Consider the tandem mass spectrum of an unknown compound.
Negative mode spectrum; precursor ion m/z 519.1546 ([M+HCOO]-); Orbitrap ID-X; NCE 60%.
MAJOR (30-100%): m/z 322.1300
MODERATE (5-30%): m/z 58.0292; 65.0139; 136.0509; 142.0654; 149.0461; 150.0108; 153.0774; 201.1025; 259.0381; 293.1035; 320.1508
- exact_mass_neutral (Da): 474.1571
- Precursor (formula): C26H24ClN6O4-
- Annotated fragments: 322.1300 C17H16N5O2-; 293.1035 C16H13N4O2-; 149.0461 C6H5N4O-; 142.0654 C10H8N-; 58.0292 C2H4NO-
- Which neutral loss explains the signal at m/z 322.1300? C9H8ClNO2
- Write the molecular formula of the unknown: C25H23ClN6O2
- Ring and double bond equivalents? 17
- Tentative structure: O=C(CCCc1nnc2c(=O)n(-c3ccc(Cl)cc3)ccn12)NCCc1c[nH]c2ccccc12
- Which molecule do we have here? 4-[7-(4-CHLOROPHENYL)-8-OXO-7H,8H-[1,2,4]TRIAZOLO[4,3-A]PYRAZIN-3-YL]-N-[2-(1H-INDOL-3-YL)ETHYL]BUTANAMIDE
